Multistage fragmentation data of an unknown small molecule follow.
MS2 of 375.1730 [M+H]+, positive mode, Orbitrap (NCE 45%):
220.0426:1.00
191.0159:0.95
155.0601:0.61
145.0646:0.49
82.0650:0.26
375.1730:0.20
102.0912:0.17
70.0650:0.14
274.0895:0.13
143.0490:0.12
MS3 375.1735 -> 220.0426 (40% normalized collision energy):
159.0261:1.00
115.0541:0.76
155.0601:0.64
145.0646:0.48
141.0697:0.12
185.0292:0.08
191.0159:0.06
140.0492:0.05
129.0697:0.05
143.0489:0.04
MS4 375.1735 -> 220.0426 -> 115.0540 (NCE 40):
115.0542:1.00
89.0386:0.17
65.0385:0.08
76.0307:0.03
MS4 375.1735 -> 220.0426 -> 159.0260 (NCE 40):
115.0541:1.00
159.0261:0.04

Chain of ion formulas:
C20H27N2O3S+ -(C9H17NO)-> C11H10NO2S+ -(CH3NO2)-> C10H7S+
{"formula": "C20H26N2O3S", "smiles": "COC1CCN(C2CCN(S(=O)(=O)c3cccc4ccccc34)CC2)C1"}
